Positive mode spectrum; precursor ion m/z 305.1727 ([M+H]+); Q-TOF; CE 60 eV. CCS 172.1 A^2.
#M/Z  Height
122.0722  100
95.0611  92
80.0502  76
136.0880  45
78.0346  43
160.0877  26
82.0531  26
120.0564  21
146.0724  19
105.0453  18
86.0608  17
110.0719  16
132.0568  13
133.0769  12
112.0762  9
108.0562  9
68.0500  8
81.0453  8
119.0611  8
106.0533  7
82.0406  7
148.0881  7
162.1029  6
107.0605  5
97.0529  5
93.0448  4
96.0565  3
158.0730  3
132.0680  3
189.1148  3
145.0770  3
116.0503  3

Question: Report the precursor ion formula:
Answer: C14H21N6O2+
Question: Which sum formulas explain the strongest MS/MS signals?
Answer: 136.0880 C7H10N3+, 122.0722 C6H8N3+, 80.0502 C5H6N+
Question: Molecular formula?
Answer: C14H20N6O2
Question: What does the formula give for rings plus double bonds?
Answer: 8
Question: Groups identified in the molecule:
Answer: methoxy; tertiary amine; pyrrolidine
Question: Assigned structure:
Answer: COC1CC(c2nc(C3CC3)n[nH]2)N(Cc2noc(C)n2)C1
Question: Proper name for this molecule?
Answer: 3-{[(2S,4R)-2-(3-cyclopropyl-1H-1,2,4-triazol-5-yl)-4-methoxypyrrolidin-1-yl]methyl}-5-methyl-1,2,4-oxadiazole
